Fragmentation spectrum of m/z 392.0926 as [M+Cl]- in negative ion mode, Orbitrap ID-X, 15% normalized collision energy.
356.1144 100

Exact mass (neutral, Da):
357.1226
Formula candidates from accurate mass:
C9H17F6N5O3 (-1.0 ppm), C20H15N5O2 (+1.7 ppm), C12H16F5N5O2 (+2.2 ppm), C10H21F5N3O3P (-2.4 ppm), C14H17F2N5O4 (-4.7 ppm); 37 CHNOPSFCl formulas within 5 ppm
Elemental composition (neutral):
C20H15N5O2
Which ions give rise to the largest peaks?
356.1144 C20H14N5O2-
Structure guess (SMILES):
C#CCNC(=O)c1cc(-c2cccnc2)nc2c1cnn2Cc1ccco1
